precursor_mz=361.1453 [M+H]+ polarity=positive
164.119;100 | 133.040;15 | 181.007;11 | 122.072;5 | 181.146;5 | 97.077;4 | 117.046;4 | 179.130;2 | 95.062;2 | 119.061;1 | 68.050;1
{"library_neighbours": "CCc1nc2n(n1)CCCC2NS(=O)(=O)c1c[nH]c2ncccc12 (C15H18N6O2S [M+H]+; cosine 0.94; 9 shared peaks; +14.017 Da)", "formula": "C16H20N6O2S", "fragments": "181.146 C9H17N4+; 181.007 C7H5N2O2S+; 164.119 C9H14N3+; 122.072 C6H8N3+; 117.046 C7H5N2+", "smiles": "[nH]1cc(S(=O)(=O)NC2CCCn3nc(C(C)C)nc32)c2cccnc12", "instrument": "Bruker timsTOF Pro 2", "collision_energy": "40 eV"}
